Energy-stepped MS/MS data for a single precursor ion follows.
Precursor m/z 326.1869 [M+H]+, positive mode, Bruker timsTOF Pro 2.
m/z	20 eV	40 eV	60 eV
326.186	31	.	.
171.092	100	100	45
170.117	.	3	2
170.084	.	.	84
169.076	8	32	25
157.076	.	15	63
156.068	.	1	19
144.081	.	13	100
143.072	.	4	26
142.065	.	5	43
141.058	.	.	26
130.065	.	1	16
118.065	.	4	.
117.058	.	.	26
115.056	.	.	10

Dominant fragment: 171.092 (C11H11N2+) at low energy, 144.081 (C10H10N+) at high energy.
1. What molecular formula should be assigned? C19H23N3O2
2. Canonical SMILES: O=C(O)CCC1CCN(Cc2ccc(-c3ccccn3)nc2)CC1
